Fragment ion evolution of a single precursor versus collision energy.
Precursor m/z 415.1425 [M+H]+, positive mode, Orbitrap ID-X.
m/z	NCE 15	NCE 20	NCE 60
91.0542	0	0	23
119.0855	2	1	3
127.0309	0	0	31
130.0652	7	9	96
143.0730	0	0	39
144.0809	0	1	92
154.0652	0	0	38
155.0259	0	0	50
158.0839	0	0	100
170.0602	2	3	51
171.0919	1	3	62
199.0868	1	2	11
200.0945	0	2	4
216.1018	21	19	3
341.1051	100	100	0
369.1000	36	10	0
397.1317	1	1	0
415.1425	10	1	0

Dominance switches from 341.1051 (C19H18ClN2O2+) to 158.0839 (C10H10N2+) across the collision energy range.
{"fragments": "369.1000 C20H18ClN2O3+, 341.1051 C19H18ClN2O2+, 216.1018 C13H14NO2+, 199.0868 C12H11N2O+, 171.0919 C11H11N2+, 170.0602 C11H8NO+, 158.0839 C10H10N2+, 155.0259 C8H8ClO+", "formula": "C22H23ClN2O4", "smiles": "CCOC(=O)C(Cc1c[nH]c2ccccc12)NC(=O)COc1ccc(Cl)c(C)c1"}
